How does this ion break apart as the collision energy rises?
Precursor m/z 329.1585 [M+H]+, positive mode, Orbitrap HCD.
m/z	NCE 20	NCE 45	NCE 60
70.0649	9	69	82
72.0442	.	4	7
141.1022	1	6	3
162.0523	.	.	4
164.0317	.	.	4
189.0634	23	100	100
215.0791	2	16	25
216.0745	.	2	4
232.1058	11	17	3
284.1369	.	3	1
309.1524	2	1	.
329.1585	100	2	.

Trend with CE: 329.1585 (C15H20F3N4O+) dominant early, 189.0634 (C8H8F3N2+) dominant late.
FORMULA	C15H19F3N4O
SMILES	O=C1NCCCC1N1CCN(c2ccc(C(F)(F)F)cn2)CC1
